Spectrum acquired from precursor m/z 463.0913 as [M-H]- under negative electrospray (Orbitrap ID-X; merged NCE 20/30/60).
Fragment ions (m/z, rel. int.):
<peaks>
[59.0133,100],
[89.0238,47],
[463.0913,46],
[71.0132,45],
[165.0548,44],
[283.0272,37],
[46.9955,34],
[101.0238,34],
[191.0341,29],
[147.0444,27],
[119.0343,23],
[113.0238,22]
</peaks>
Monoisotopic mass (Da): 464.0988
What's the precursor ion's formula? C18H23O12S-
MolecularFormula: C18H24O12S
Functional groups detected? carboxylic acid, alcohol, thioether, glycoside
Best-matching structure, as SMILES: CSC(=O)OCC1=CC(O)C2C(C(=O)O)=COC(OC3OC(CO)C(O)C(O)C3O)C12
Can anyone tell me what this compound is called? paederosidic acid
